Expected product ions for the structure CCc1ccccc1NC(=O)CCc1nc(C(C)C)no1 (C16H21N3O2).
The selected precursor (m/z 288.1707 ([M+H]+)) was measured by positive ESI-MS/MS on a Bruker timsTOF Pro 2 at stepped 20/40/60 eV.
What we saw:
m/z|intensidad (%)|asignación
77.039|7.8|C6H5+
79.054|4.7|C6H7+
94.066|3.4|C6H8N+
100.040|3.3|
103.055|5.5|C8H7+
105.070|6.8|C8H9+
117.058|3.7|C8H7N+
120.081|7.3|C8H10N+
122.097|12.2|C8H12N+
125.035|100.0|C5H5N2O2+
130.066|9.3|C9H8N+
143.073|5.9|C10H9N+
144.080|3.9|C10H10N+
148.076|4.6|C9H10NO+
158.097|5.5|C11H12N+
167.082|31.5|C8H11N2O2+
176.071|4.3|
204.103|14.5|
270.161|9.8|C16H20N3O+
288.171|14.1|C16H22N3O2+
Ion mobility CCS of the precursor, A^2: 171.9
